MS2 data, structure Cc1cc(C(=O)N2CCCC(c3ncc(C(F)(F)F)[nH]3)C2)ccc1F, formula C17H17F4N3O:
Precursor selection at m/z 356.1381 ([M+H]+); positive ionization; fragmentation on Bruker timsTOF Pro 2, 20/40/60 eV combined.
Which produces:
83.0306  5
109.0460  38
137.0411  100 C8H6FO+
356.1399  73 C17H18F4N3O+
